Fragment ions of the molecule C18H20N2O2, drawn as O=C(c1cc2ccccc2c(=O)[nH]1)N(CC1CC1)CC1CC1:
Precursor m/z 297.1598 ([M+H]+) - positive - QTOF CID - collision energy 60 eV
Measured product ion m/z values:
89.0392 -> 100 / 102.0354 -> 2 / 117.0343 -> 12 / 128.0597 -> 2 / 144.0449 -> 92 <C9H6NO+> / 153.0454 -> 6 <C10H5N2+> / 156.0465 -> 3 <C10H6NO+>
